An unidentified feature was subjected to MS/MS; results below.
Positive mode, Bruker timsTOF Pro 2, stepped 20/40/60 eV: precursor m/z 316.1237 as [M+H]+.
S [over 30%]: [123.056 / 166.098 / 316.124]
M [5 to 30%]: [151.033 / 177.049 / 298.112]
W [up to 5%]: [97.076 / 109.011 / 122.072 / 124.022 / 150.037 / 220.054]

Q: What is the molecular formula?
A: C15H17N5OS
Q: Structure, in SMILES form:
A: Cc1cc(C(=O)NCCNc2nc3ccccc3s2)n(C)n1
